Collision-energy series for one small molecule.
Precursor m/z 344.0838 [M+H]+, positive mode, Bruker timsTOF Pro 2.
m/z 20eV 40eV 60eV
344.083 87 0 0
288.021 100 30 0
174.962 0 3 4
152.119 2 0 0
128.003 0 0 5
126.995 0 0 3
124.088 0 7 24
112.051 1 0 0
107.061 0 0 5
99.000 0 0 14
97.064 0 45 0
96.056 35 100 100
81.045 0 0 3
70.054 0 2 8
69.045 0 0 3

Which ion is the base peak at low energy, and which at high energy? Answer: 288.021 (C10H11ClN3O3S+) and 96.056 (C4H6N3+), respectively.
- Formula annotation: C14H18ClN3O3S
- Structure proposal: CCC(C)n1ncc(NS(=O)(=O)c2ccc(Cl)c(O)c2)c1C
